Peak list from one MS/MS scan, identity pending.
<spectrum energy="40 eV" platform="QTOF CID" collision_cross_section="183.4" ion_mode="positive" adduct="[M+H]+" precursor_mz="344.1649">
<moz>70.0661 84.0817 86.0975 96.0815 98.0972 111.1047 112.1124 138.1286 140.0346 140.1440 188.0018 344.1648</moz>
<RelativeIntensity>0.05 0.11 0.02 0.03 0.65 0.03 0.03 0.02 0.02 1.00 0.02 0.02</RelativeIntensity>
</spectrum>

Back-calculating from [M+H]+, 344.1649 - 1.0073 yields a neutral mass of 343.1576 Da.
50 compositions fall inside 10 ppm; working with C15H25N3O4S (+3.0 ppm; RDBE 5).
Going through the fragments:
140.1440 C9H18N+, loss of C6H8N2O4S
111.1047 C7H13N+, loss of C8H13N2O4S
98.0972 C6H12N+, loss of C9H14N2O4S
96.0815 C6H10N+, loss of C9H16N2O4S
84.0817 C5H10N+, loss of C10H16N2O4S; tetrahydropyridinium (piperidine type)
70.0661 C4H8N+, loss of C11H18N2O4S
Suggested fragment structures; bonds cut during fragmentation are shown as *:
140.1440 *C1CCN(CCCC)CC1
111.1047 *CCN1CCC(*)CC1
96.0815 *CN1CCC(*)CC1
70.0661 *N(*)CCCC
Record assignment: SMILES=CCCCN1CCC(NS(=O)(=O)c2cc(C(=O)O)n(C)c2)CC1; formula=C15H25N3O4S
